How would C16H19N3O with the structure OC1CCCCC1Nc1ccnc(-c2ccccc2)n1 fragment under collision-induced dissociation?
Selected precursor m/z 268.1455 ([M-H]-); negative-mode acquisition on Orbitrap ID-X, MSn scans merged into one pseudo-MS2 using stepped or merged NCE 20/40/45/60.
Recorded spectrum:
mz = [40.0191,65.0144,67.0300,92.0254,170.0721,268.1447]
intensity = [5.9,8.7,10.4,2.8,100.0,29.7]
label = ["C2H2N-","","","C4H2N3-","C10H8N3-","C16H18N3O-"]
